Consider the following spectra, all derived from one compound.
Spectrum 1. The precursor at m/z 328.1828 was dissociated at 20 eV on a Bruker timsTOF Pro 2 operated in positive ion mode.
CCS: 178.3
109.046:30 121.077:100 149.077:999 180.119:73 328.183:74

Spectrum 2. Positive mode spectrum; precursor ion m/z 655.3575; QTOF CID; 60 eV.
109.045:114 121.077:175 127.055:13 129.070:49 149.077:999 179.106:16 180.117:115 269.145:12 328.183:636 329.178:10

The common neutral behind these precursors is 327.1755 from 328.1828 as [M+H]+, 327.1751 from 655.3575 as [2M+H]+.
{"formula": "C19H22FN3O", "fragments": "from the [2M+H]+ precursor, 180.117 C11H15FN+, 149.077 C10H10F+, 129.070 C10H9+, 121.077 C7H9N2+, 109.045 C7H6F+", "smiles": "C(c1ccc(F)cc1)(C1CC1)N(C)C(=O)C1CCCc2[nH]ncc21", "name": "N-[cyclopropyl(4-fluorophenyl)methyl]-N-methyl-4,5,6,7-tetrahydro-1H-indazole-4-carboxamide"}
